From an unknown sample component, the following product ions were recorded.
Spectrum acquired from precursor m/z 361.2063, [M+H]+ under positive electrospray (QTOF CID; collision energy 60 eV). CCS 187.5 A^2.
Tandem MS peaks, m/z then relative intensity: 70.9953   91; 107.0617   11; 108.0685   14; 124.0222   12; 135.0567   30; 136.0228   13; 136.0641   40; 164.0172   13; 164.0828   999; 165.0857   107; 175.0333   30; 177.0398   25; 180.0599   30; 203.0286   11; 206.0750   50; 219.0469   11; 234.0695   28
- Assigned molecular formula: C19H28N4OS
- Which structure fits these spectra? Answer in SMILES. Cc1nn(C)c(=O)c(-c2nc(CN(CCC(C)C)C3CC3)cs2)c1C
